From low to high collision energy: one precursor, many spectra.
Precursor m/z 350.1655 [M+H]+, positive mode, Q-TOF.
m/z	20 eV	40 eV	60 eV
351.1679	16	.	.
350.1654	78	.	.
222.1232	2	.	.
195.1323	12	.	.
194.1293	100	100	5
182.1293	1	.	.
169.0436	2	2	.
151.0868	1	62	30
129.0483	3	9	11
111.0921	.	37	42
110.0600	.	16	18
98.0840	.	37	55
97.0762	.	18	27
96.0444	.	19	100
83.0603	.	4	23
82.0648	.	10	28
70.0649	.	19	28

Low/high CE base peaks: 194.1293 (C10H16N3O+) / 96.0444 (C5H6NO+).
Determine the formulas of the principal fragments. 194.1293 C10H16N3O+, 151.0868 C8H11N2O+, 129.0483 C5H9N2S+, 111.0921 C6H11N2+, 110.0600 C6H8NO+, 98.0840 C5H10N2+, 97.0762 C5H9N2+, 96.0444 C5H6NO+
What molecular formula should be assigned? C16H23N5O2S
Common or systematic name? N-(4,5-dimethyl-1,3-thiazol-2-yl)-2-{4-[(3-methyl-1,2-oxazol-5-yl)methyl]piperazin-1-yl}acetamide
Can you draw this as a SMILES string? Cc1cc(CN2CCN(CC(=O)Nc3nc(C)c(C)s3)CC2)on1
